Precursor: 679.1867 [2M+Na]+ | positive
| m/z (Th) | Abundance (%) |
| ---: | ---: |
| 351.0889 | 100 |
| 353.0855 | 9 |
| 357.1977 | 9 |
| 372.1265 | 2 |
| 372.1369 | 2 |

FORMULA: C16H16N4O2S
FRAGMENTS: 351.0889 C16H16N4NaO2S+
INSTRUMENT: Bruker timsTOF Pro 2
COLLISION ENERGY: 20 eV
CCS: 257.0
